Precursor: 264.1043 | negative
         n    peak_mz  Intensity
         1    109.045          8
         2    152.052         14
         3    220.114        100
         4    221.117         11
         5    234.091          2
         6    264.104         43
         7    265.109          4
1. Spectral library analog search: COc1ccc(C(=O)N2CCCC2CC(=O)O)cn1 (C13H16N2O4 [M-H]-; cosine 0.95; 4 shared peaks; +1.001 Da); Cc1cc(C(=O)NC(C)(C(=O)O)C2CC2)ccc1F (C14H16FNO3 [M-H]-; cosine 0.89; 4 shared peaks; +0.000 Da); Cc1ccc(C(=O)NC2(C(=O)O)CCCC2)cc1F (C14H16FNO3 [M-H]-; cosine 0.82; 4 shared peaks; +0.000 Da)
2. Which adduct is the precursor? [M-H]-
3. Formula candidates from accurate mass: C14H16FNO3 (+0.6 ppm), C7H16FN7OS (-2.0 ppm), C10H15N7S (+2.3 ppm), C17H15NO2 (+4.9 ppm), C9H19N3O4S (+7.4 ppm); 17 CHNOPSFCl formulas within 10 ppm
4. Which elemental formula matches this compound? C14H16FNO3
5. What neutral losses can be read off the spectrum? CO2 (carbon dioxide) to 220.114
6. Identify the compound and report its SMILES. Cc1ccc(C(=O)N2CCC(C)(C(=O)O)C2)cc1F
7. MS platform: Bruker timsTOF Pro 2
8. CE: 20 eV
9. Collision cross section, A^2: 166.5
